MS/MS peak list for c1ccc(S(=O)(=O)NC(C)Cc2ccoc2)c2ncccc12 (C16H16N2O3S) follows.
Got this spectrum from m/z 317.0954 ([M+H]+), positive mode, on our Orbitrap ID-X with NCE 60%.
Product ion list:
43.018 (2)
53.038 (10) (C4H5+)
79.054 (26) (C6H7+)
81.033 (100) (C5H5O+)
81.070 (43) (C6H9+)
109.065 (10) (C7H9O+)
128.049 (81) (C9H6N+)
146.060 (22)
192.011 (16) (C9H6NO2S+)
210.022 (3)
